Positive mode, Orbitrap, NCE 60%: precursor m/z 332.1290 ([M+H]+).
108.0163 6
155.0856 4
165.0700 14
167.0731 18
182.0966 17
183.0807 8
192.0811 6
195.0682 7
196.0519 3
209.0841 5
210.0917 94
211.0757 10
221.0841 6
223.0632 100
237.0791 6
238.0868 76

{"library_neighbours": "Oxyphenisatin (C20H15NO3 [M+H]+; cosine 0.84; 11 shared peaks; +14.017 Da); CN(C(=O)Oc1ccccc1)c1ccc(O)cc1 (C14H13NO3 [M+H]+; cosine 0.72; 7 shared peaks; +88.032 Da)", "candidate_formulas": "C21H17NO3 (+2.7 ppm), C11H24ClFN3O3P (-3.2 ppm), C19H19F2NS (+3.3 ppm); 31 CHNOPSFCl formulas within 5 ppm", "formula": "C21H17NO3", "smiles": "O=C1Nc2c(C)cccc2C1(c1ccc(O)cc1)c1ccc(O)cc1", "name": "BHPI"}
